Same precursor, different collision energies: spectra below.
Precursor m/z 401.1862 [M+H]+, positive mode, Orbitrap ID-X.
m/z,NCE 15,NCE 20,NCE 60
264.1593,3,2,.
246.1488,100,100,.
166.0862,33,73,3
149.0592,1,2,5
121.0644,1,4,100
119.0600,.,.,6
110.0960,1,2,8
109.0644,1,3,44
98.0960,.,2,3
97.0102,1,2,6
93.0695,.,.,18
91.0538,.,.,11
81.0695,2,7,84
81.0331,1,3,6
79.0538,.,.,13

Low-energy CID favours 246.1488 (C15H20NO2+), whereas high-energy CID favours 121.0644 (C8H9O+).
1. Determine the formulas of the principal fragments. 246.1488 C15H20NO2+, 166.0862 C9H12NO2+, 121.0644 C8H9O+, 109.0644 C7H9O+, 93.0695 C7H9+, 91.0538 C7H7+, 81.0695 C6H9+, 79.0538 C6H7+
2. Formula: C22H25FN2O4
3. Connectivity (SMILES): Cc1cccc(OCC(=O)NC2CCCC(OC(=O)Nc3ccc(F)cc3)C2)c1
